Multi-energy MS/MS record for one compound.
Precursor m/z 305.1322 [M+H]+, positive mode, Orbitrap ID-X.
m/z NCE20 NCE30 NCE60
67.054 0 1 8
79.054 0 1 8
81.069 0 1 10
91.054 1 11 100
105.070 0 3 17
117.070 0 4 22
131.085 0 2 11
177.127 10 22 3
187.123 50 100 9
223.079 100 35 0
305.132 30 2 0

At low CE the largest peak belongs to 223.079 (C12H15O2S+); by high CE, 91.054 (C7H7+) is largest.
Formula: C16H20N2O2S
Smiles: Cc1ccn(S(=O)(=O)c2ccc(C3CCCCC3)cc2)n1
Name: 1-[(4-cyclohexylphenyl)sulfonyl]-3-methylpyrazole
